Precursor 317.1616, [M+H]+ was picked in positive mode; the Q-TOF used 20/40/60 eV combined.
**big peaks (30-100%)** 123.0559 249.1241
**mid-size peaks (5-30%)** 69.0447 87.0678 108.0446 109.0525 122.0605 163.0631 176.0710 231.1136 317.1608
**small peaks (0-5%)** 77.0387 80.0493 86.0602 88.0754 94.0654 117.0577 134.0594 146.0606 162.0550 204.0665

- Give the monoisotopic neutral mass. 316.1535
- Which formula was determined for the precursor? C16H21N4O3+
- Fragment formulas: 249.1241 C13H17N2O3+, 231.1136 C13H15N2O2+, 204.0665 C11H10NO3+, 176.0710 C10H10NO2+, 123.0559 C6H7N2O+, 122.0605 C7H8NO+, 108.0446 C6H6NO+, 69.0447 C3H5N2+
- Which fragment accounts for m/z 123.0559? C6H7N2O+
- What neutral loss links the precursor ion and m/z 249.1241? C3H4N2
- Which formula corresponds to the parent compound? C16H20N4O3
- Index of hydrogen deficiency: 9
- Groups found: amide, benzene ring, pyrazole
- Please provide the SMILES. CN(C)C(=O)COc1ccc(NC(=O)CCn2cccn2)cc1
